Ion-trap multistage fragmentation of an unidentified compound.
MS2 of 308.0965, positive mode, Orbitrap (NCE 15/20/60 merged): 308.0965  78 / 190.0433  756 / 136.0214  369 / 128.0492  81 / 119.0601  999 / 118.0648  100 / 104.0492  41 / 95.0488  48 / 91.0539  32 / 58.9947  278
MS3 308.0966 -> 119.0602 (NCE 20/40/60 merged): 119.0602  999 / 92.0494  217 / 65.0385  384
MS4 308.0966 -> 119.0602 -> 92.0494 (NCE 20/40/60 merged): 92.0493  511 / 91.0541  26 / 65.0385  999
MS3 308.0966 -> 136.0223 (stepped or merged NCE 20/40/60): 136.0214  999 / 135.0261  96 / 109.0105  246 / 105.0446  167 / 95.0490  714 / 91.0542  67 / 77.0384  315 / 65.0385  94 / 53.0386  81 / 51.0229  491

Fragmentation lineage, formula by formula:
C16H14N5S+ -(C9H7N3S)-> C7H7N2+ -(CHN)-> C6H6N+
- Ion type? [M+H]+
- Formula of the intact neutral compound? C16H13N5S
- Give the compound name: 5-(1H-benzimidazol-1-ylmethyl)-N-phenyl-1,3,4-thiadiazol-2-amine
- Give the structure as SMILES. c1ccc(Nc2nnc(Cn3cnc4ccccc43)s2)cc1
